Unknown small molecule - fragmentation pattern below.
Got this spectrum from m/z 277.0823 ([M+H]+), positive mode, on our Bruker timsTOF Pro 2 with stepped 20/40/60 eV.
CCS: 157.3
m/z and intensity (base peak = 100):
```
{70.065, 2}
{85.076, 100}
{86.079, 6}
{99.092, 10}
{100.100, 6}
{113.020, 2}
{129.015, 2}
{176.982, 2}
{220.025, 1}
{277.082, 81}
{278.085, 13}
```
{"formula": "C11H14F2N2O2S", "smiles": "CC1CN(S(=O)(=O)c2ccc(F)cc2F)CCN1", "name": "1-(2,4-difluorobenzenesulfonyl)-3-methylpiperazine"}
